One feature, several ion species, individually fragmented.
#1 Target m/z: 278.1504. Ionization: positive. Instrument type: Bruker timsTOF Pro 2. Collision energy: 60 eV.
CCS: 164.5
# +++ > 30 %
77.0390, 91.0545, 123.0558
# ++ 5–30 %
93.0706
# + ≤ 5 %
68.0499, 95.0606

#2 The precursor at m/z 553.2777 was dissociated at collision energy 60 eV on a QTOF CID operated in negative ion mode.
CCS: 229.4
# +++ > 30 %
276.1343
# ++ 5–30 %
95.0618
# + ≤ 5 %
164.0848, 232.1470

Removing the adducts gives 277.1431 from 278.1504 as [M+H]+, 277.1425 from 553.2777 as [2M-H]-.
1. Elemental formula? C14H19N3O3
2. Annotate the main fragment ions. from the [2M-H]- precursor, 276.1343 C14H18N3O3-; 232.1470 C13H18N3O-; 164.0848 C8H10N3O-; 95.0618 C5H7N2-
3. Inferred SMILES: Cc1cn(C)nc1C(=O)NC1CC2CC(C(=O)O)CC21
